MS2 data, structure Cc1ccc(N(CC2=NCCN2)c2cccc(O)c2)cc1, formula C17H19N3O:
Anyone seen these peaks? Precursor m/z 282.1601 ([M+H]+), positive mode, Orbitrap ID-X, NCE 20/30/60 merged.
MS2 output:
large: 212.107 [C14H14NO+]
medium: 91.054 [C7H7+]; 109.064; 111.044; 118.065 [C8H8N+]; 120.044 [C7H6NO+]; 282.160 [C17H20N3O+]
small: 65.038 [C5H5+]; 119.060 [C7H7N2+]; 121.039
